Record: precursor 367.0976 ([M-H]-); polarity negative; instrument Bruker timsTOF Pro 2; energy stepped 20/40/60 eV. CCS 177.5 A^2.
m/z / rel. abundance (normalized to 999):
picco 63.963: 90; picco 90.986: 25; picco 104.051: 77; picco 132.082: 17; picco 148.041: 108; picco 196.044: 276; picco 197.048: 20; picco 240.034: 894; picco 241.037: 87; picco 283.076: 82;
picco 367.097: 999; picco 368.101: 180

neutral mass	368.1042
fragments	240.034 C10H10NO4S-, 196.044 C9H10NO2S-, 63.963 O2S-
formula	C16H20N2O6S
groups	carboxylic acid; amide; aniline nitrogen; sulfonamide; benzene ring; morpholine
smiles	c1cc(C(=O)N2CCOC(CC(=O)O)C2)ccc1N1CCCS1(=O)=O
